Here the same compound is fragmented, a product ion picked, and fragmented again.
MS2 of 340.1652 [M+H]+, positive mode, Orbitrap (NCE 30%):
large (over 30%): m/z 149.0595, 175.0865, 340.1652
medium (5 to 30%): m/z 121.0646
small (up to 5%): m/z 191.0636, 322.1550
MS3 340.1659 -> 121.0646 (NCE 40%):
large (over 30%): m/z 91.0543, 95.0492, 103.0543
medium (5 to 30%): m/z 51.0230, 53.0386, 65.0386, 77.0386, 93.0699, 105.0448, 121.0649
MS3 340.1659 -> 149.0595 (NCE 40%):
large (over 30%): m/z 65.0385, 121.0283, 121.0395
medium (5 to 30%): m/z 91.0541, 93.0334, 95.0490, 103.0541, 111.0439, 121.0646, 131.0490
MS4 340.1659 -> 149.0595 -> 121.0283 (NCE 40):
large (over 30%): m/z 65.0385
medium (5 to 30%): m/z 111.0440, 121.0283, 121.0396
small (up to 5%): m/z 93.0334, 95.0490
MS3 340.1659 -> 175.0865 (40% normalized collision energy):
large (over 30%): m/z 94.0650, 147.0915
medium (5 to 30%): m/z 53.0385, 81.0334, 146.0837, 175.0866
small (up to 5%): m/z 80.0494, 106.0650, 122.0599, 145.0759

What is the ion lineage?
C19H22N3O3+ -(C11H13N3O2)-> C8H9O+
C19H22N3O3+ -(C10H13N3O)-> C9H9O2+ -(C2H4)-> C7H5O2+
C19H22N3O3+ -(C9H11NO2)-> C10H11N2O+
Proposed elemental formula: C19H21N3O3
Molecular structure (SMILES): CCOc1ccccc1C(=O)NCCc1nc(-c2ccco2)cn1C
